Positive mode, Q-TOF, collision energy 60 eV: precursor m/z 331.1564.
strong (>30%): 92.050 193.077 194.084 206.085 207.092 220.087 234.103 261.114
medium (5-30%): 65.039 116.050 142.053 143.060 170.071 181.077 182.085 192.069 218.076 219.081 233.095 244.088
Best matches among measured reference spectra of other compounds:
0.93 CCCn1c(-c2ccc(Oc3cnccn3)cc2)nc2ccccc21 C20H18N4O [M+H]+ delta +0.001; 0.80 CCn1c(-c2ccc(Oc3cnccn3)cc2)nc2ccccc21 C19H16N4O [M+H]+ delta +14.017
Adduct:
[M+H]+
Which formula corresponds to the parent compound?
C20H18N4O
Peak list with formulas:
261.114 C16H13N4+, 207.092 C14H11N2+, 206.085 C14H10N2+, 194.084 C13H10N2+, 193.077 C13H9N2+
What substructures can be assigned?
benzene ring, imidazole
Identity:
1-(propan-2-yl)-2-[4-(pyrazin-2-yloxy)phenyl]-1H-1,3-benzodiazole
Structure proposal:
CC(C)n1c(-c2ccc(Oc3cnccn3)cc2)nc2ccccc21
